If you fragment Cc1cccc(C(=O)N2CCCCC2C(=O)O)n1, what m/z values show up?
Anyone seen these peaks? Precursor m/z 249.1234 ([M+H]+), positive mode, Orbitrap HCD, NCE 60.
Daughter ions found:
BEGIN PEAKS
  (56.0492 3) = C3H6N+
  (65.0382 21) = C5H5+
  (84.0804 17) = C5H10N+
  (92.0491 44) = C6H6N+
  (110.0596 100) = C6H8NO+
  (138.0546 4) = C7H8NO2+
END PEAKS
